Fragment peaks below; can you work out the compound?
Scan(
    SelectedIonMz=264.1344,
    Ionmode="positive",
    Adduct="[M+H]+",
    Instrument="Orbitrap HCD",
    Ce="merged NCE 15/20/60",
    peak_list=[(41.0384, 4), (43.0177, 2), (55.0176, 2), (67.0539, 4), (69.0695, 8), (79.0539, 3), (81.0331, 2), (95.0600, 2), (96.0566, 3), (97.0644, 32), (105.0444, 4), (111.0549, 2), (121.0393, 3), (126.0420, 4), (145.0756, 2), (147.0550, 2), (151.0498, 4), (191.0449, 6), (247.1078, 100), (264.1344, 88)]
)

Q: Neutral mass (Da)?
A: 263.1270
Q: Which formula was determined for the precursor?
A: C13H18N3O3+
Q: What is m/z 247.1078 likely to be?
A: C13H15N2O3+
Q: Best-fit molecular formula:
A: C13H17N3O3
Q: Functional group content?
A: amide; methoxy; pyridine
Q: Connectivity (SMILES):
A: COc1ncc(NC(=O)C2CC2(C)C)cc1C(N)=O
